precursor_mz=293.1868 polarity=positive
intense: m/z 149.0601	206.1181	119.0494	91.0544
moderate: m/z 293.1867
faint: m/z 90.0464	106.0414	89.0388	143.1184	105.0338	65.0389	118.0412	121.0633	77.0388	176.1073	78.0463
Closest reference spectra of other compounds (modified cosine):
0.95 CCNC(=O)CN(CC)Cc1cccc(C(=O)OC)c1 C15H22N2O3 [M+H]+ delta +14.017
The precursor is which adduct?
[M+H]+
Formulas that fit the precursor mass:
C14H29O4P (-2.8 ppm), C16H24N2O3 (+2.8 ppm), C10H25N6O2P (+6.4 ppm), C13H28N2O3S (-8.7 ppm); 14 CHNOPSFCl formulas within 10 ppm
Which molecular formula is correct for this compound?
C16H24N2O3
Note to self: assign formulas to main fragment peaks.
206.1181 C12H16NO2+, 149.0601 C9H9O2+, 119.0494 C8H7O+
List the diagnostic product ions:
105.0338 = benzoyl; 91.0544 = benzyl/tropylium
What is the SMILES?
CCN(CC(=O)NC(C)C)Cc1cccc(C(=O)OC)c1
Instrument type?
Bruker timsTOF Pro 2
CE:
20/40/60 eV combined
CCS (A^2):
173.2
